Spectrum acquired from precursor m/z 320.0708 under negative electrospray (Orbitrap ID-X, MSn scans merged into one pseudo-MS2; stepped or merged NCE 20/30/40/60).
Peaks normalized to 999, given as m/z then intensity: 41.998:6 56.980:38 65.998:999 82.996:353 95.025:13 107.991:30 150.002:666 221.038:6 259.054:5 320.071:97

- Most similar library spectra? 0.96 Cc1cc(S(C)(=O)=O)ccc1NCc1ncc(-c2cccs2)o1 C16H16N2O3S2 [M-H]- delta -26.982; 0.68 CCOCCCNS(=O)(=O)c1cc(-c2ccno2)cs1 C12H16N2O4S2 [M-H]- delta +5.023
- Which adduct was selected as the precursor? [M-H]-
- Which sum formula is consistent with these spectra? C14H15N3O4S
- Note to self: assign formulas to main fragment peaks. 150.002 C7H4NOS-; 82.996 C4H3S-; 65.998 C3NO-
- Proposed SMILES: NC(=O)C1(O)CCN(C(=O)c2cc(-c3cccs3)on2)CC1
